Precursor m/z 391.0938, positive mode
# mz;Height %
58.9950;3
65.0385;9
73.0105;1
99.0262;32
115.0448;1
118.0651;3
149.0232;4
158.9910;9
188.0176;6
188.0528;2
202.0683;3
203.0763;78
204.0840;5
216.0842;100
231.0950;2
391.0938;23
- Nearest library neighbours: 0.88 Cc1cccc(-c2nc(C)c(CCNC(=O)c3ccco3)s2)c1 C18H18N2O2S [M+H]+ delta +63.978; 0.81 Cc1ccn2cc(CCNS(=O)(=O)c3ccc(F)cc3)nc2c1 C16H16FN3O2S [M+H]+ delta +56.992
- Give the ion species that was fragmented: [M+H]+
- Empirical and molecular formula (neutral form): C19H19FN2O2S2
- Fragment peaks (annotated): 216.0842 C13H14NS+, 204.0840 C12H14NS+, 203.0763 C12H13NS+, 188.0176 C7H7FNO2S+, 158.9910 C6H4FO2S+, 99.0262 C5H7S+
- Seeing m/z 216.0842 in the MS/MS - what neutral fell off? C6H6FNO2S
- Please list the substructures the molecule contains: sulfonamide; benzene ring; thiazole; aryl fluoride
- Deduced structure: Cc1cccc(-c2nc(C)c(CCNS(=O)(=O)c3ccccc3F)s2)c1
- Instrument: Orbitrap ID-X
- Energy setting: 45% (normalized)
